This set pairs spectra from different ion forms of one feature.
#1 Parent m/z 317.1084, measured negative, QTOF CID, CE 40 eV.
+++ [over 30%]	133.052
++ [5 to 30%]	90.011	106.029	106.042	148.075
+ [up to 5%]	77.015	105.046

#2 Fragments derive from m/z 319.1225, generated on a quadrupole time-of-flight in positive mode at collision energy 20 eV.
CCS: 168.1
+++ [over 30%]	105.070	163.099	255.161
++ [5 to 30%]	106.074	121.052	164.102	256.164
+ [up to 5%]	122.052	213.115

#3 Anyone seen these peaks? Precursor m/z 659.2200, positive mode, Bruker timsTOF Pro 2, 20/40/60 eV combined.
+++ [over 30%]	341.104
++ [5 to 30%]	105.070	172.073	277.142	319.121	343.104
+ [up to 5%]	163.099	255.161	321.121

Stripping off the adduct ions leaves 318.1157 from 317.1084 as [M-H]-; 318.1152 from 319.1225 as [M+H]+; 318.1154 from 659.2200 as [2M+Na]+.
So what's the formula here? C15H18N4O2S. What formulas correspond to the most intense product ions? from the [M+H]+ precursor, 105.070 C8H9+. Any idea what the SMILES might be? Cc1ccccc1CS(=O)(=O)Nc1nn(C(C)C)cc1C#N.
